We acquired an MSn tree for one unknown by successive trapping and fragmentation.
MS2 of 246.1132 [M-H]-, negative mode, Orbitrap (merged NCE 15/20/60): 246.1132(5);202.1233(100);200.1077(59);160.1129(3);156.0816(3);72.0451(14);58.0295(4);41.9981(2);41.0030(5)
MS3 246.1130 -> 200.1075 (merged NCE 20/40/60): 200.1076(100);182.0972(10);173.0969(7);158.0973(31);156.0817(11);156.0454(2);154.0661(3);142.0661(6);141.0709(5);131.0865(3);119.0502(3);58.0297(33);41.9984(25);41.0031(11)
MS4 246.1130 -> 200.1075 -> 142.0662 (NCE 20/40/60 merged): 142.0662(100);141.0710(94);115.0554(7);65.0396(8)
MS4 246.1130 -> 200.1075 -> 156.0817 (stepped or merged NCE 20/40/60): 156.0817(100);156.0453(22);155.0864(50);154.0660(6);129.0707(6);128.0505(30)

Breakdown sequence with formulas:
C14H16NO3- -(CH2O2)-> C13H14NO- -(C3H6O)-> C10H8N-
C14H16NO3- -(CH2O2)-> C13H14NO- -(C2H4O)-> C11H10N-
Which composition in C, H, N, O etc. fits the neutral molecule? C14H17NO3
What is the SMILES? CC(=O)N1CCC(C(=O)O)(c2ccccc2)CC1
